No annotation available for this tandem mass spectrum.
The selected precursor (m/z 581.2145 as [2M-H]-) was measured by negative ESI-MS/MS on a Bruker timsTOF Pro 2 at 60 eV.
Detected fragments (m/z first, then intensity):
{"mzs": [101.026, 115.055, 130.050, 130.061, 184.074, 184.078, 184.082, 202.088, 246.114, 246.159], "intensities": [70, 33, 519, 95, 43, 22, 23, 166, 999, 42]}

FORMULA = C15H17NO5
RDBE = 8
GROUPS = carboxylic acid, amide, benzene ring
SMILES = C1(NC(=O)C2COCCO2)CC(C(=O)O)c2ccccc21
